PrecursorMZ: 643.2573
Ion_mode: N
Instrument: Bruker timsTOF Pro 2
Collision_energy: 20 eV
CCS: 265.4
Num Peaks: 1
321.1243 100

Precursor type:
[2M-H]-
MolecularFormula:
C19H18N2O3
Key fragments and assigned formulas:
321.1243 C19H17N2O3-
